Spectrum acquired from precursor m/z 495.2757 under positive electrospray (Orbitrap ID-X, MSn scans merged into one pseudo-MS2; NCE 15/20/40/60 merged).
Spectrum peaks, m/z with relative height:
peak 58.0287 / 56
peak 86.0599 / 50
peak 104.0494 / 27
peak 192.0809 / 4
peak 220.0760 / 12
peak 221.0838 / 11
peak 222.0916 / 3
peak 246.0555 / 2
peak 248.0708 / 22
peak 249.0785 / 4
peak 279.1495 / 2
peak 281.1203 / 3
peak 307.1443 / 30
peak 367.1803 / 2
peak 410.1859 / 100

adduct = [M+H]+
formula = C31H34N4O2
fragments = 410.1859 C26H24N3O2+, 248.0708 C16H10NO2+, 220.0760 C15H10NO+, 192.0809 C14H10N+, 104.0494 C7H6N+, 86.0599 C4H8NO+, 58.0287 C2H4NO+
smiles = C(c1ccc(N=C(c2ccccc2)c2c(O)[nH]c3cc(C(=O)N(C)CC)ccc23)cc1)N1CCCCC1
